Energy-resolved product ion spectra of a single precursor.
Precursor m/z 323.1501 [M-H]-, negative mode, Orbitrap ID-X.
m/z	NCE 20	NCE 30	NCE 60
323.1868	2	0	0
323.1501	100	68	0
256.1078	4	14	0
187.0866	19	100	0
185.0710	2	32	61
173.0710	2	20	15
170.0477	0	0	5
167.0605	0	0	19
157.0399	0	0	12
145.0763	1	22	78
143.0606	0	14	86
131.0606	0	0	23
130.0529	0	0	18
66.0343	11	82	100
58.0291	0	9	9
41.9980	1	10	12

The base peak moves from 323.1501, C18H19N4O2-, at the lowest energy to 66.0343, C4H4N-, at the highest.
fragments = 256.1078 C14H14N3O2-; 187.0866 C11H11N2O-; 185.0710 C11H9N2O-; 173.0710 C10H9N2O-; 167.0605 C11H7N2-; 157.0399 C9H5N2O-; 145.0763 C9H9N2-; 143.0606 C9H7N2-
formula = C18H20N4O2
smiles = c1cccn1CCNC(=O)Cn1ccc2c(NC(C)=O)cccc21
